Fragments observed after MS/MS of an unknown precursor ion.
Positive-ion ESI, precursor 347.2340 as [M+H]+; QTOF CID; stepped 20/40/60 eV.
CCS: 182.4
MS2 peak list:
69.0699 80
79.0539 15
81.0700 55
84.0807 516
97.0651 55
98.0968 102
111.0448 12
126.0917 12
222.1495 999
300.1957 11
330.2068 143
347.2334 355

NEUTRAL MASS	346.2256
NEUTRAL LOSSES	H3N (ammonia) to 330.2068
FORMULA	C20H30N2O3
RDBE	7
GROUPS	amide; primary amine; benzene ring; piperidine
SMILES	CCOc1ccccc1OC1CCN(C(=O)C2(CN)CCCC2)CC1
NAME	1-{1-[4-(2-ethoxyphenoxy)piperidine-1-carbonyl]cyclopentyl}methanamine
